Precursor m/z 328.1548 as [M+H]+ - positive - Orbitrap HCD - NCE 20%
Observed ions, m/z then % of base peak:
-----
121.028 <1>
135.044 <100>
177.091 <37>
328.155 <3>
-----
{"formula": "C19H21NO4", "fragments": "177.091 C11H13O2+, 135.044 C8H7O2+", "diagnostic_ions": "135.044 = methylenedioxybenzyl or methoxybenzoyl", "name": "N-(1,3-benzodioxol-5-ylmethyl)-4-butoxybenzamide", "smiles": "c1c(CNC(=O)c2ccc(OCCCC)cc2)ccc2c1OCO2"}
